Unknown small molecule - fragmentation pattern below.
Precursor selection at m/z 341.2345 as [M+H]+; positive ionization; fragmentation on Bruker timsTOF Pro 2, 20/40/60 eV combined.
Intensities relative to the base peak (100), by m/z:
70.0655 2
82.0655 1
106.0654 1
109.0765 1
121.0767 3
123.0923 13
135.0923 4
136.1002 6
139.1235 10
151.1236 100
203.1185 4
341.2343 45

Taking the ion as [M+H]+, the neutral mass is 341.2345 - 1.0073 = 340.2272 Da.
10 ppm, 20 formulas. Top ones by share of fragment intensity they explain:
C17H29FN4O2 -0.7 ppm, 97%
C18H33N2O2P -2.2 ppm, 97%
C20H28N4O +2.7 ppm, 100%
C19H33ClN2O -2.7 ppm, 97%
C13H25FN10 +7.2 ppm, 97%
Consensus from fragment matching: C20H28N4O (+2.7 ppm error, RDBE 9).
How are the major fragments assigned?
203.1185 C12H15N2O+, loss of C8H14N2
151.1236 C9H15N2+, loss of C11H14N2O
139.1235 C8H15N2+, loss of C12H14N2O
136.1002 C8H12N2+, loss of C12H17N2O
135.0923 C8H11N2+, loss of C12H18N2O
123.0923 C7H11N2+, loss of C13H18N2O
Fragment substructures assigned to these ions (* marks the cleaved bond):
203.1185 *CNc1ccc2c(c1)CCCN2C(C)=O
151.1236 *Cc1c(CC)nn(C)c1CC
139.1235 *c1c(CC)nn(C)c1CC
136.1002 *c1c(CC)nn(C)c1CC
Annotation: C(C)(=O)N1CCCc2cc(NCc3c(CC)nn(C)c3CC)ccc21, C20H28N4O
